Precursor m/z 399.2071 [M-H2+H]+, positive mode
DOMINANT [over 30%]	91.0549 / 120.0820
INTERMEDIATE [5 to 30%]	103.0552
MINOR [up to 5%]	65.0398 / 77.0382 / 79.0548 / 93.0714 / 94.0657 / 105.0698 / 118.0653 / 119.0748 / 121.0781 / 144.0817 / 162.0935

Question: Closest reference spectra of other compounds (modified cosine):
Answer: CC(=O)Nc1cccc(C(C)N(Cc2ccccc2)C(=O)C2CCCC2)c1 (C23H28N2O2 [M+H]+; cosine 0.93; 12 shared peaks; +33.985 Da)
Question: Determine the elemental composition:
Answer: C26H28N2O2
Question: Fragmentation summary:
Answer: 162.0935 C10H12NO+, 144.0817 C10H10N+, 120.0820 C8H10N+, 118.0653 C8H8N+, 103.0552 C8H7+, 93.0714 C7H9+, 91.0549 C7H7+
Question: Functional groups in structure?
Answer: amide; benzene ring
Question: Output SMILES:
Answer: CC(=O)Nc1cccc(C(C)N(Cc2ccccc2)C(=O)CCc2ccccc2)c1
Question: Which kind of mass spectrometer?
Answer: Bruker timsTOF Pro 2
Question: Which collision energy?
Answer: 60 eV
Question: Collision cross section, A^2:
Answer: 201.5
